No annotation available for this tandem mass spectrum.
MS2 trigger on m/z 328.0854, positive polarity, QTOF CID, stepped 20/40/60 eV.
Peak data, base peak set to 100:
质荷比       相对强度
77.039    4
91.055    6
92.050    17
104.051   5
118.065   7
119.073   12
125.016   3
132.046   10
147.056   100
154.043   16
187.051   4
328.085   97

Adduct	[M+H]+
Formula	C17H14ClN3O2
Smiles	Cc1c(Cl)cccc1NC(=O)Cn1ncc(=O)c2ccccc21
Name	N-(3-chloro-2-methylphenyl)-2-(4-oxo-1,4-dihydrocinnolin-1-yl)acetamide
